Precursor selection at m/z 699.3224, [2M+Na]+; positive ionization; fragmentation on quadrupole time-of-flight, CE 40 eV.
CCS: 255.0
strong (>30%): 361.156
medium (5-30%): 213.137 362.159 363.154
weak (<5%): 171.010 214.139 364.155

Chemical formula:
C17H26N2O3S
Fragmentation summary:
213.137 C12H18N2Na+; 171.010 C5H8NaO3S+
rdbe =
6
2D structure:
CCCS(=O)(=O)CC(=O)N1Cc2ccccc2N(C)CC1CC
